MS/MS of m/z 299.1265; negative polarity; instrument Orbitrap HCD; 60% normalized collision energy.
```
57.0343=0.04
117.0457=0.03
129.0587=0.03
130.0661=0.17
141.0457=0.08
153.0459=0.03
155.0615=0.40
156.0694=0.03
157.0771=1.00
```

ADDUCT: [M-H]-
FORMULA: C14H16N6O2
FRAGMENTS: 157.0771 C10H9N2-, 155.0615 C10H7N2-, 153.0459 C10H5N2-, 141.0457 C9H5N2-, 130.0661 C9H8N-, 129.0587 C9H7N-, 57.0343 C3H5O-
SMILES: CC(C)OC(=O)C1=C(C)Nc2nnnn2C1c1cccnc1
